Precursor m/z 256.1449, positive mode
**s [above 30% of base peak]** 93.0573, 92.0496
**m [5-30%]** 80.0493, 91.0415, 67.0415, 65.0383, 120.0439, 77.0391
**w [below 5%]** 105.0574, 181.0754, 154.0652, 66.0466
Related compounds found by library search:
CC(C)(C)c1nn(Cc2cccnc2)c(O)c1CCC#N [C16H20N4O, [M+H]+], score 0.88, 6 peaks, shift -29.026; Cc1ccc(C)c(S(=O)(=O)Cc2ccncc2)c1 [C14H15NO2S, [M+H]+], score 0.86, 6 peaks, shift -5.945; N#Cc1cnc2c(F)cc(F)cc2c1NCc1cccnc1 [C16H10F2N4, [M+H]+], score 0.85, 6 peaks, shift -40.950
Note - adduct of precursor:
[M+H]+
Formula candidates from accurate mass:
C15H17N3O (+1.8 ppm), C7H21N5O3S (+4.4 ppm), C13H22NO2P (-4.7 ppm), C11H23ClFNO2 (-9.8 ppm); 11 CHNOPSFCl formulas within 10 ppm
Which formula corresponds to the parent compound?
C15H17N3O
What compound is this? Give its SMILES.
CCNC(=O)c1ccc(NCc2ccncc2)cc1
Which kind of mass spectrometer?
Bruker timsTOF Pro 2
CE:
60 eV
CCS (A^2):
172.1
